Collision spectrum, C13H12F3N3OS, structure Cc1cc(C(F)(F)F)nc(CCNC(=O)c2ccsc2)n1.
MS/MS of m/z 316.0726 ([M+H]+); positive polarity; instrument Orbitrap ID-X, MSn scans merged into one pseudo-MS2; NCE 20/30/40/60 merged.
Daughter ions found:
dominant (> 30 %) at m/z 110.9896 [C5H3OS+]	119.0602 [C7H7N2+]	189.0633 [C8H8F3N2+].
intermediate (5–30 %) at m/z 44.0131 [CH2NO+]	54.0338 [C3H4N+]	66.0337	78.0337 [C5H4N+]	85.0104 [C4H5S+]	128.0162 [C5H6NOS+]	187.0677	316.0723 [C13H13F3N3OS+].
minor (≤ 5 %) at m/z 82.9948 [C4H3S+]	89.0196	116.0305	169.0571 [C8H7F2N2+].
